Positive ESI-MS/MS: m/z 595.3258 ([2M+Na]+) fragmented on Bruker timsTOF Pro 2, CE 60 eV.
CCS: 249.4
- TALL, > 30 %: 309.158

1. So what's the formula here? C17H22N2O2
2. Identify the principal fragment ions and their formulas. 309.158 C17H22N2NaO2+
